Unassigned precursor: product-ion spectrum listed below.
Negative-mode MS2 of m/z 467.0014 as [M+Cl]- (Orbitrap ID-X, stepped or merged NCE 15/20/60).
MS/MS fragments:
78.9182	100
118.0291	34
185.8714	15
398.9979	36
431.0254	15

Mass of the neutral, [M+Cl]- basis: 467.0014 - 34.9694 = 432.0320 Da
The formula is C19H17BrN2O5 (-0.2 ppm, RDBE 12).
Fragment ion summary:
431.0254 C19H16BrN2O5-, loss of hydrogen chloride (ClH)
398.9979 C18H12BrN2O4-, loss of CH5ClO
78.9182 Br-, loss of C19H17ClN2O5; bromide
Give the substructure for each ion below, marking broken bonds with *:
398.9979 *C(=O)N1CCc2ccc(Br)cc2C1C(=O)Nc1ccc2c(c1)OCO2
All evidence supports C19H17BrN2O5 with the connectivity COC(=O)N1CCc2ccc(Br)cc2C1C(=O)Nc1ccc2c(c1)OCO2.
